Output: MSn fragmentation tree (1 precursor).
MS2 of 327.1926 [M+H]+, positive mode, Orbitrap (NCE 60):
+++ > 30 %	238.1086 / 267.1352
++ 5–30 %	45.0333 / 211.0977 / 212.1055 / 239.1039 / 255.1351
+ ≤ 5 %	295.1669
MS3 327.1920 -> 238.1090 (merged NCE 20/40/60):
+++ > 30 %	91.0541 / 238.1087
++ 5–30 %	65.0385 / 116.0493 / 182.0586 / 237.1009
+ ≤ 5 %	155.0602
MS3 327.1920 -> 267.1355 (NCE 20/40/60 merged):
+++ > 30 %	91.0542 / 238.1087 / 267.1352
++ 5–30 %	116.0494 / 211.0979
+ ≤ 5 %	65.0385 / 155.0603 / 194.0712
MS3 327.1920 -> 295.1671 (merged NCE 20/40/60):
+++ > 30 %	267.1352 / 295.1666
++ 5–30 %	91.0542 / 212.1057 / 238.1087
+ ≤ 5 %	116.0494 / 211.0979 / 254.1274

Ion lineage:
C17H23N6O+ -(C4H11NO)-> C13H12N5+
C17H23N6O+ -(C3H8O)-> C14H15N6+
C17H23N6O+ -(CH4O)-> C16H19N6+
formula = C17H22N6O
smiles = c1(NCCCOC)nc(Nc2ccccc2C)c2cnn(C)c2n1
